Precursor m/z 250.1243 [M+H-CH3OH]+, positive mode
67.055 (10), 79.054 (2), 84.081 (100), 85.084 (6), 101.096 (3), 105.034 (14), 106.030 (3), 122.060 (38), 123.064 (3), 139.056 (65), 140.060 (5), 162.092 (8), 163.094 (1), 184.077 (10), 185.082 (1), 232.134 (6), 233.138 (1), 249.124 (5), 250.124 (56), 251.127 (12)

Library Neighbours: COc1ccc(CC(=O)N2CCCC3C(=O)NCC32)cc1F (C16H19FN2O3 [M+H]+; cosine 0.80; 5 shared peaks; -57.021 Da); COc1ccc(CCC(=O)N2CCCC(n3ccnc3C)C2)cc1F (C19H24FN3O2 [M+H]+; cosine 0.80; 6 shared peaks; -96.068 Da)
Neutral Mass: 281.1427
Formula: C15H20FNO3
Fragments: 139.056 C8H8FO+, 122.060 C7H8NO+, 84.081 C5H10N+
Smiles: COCC1CCC1NC(=O)Cc1ccc(OC)c(F)c1
Instrument: Bruker timsTOF Pro 2
Collision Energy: 20 eV
Ccs: 156.4
